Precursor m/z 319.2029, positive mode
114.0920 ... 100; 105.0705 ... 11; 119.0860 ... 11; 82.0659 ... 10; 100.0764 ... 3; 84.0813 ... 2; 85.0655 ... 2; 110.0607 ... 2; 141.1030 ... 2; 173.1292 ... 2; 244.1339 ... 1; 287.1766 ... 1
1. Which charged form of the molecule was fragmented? [M+H]+
2. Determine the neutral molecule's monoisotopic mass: 318.1943
3. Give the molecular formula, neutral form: C18H26N2O3
4. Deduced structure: CNC(=O)C1(COC)CCCN1C(=O)CCc1ccccc1C
5. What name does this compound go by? 2-(methoxymethyl)-N-methyl-1-[3-(2-methylphenyl)propanoyl]pyrrolidine-2-carboxamide
6. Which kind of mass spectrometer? Bruker timsTOF Pro 2
7. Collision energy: 40 eV
